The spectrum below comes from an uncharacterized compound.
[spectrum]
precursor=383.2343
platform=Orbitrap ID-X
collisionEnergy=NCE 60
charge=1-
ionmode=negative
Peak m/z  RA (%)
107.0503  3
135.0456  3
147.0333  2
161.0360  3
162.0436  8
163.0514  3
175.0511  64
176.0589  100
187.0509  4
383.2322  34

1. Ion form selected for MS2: [M-H]-
2. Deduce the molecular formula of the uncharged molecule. C23H32N2O3
3. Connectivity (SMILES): CC1CCC2C(C)(C)C(O)CCC2(C)C12Cc1c(O)cc3c(c1O2)C(N)=NC3
